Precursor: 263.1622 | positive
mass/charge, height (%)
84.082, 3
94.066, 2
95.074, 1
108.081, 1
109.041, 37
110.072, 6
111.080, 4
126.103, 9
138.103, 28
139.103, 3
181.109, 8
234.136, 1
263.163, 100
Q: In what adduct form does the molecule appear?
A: [M+H]+
Q: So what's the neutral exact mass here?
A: 262.1542
Q: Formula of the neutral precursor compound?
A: C12H18N6O
Q: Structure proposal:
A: CC(C)c1nnc(CNC(=O)c2ccnn2C)n1C
Q: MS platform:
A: Bruker timsTOF Pro 2
Q: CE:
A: 20/40/60 eV combined
Q: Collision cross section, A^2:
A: 165.2
